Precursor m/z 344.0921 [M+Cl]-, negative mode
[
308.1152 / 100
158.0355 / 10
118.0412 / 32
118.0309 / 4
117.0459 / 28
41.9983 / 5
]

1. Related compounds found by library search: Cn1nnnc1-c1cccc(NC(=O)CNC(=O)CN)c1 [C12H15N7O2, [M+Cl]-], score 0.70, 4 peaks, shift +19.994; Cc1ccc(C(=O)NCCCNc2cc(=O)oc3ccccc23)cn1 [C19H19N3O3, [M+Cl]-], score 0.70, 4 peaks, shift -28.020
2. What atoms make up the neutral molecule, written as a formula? C16H15N5O2
3. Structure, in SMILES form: COc1ccccc1C=NNC(=O)Cn1nc2ccccc2n1
4. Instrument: Orbitrap ID-X
5. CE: NCE 15/20/60 merged
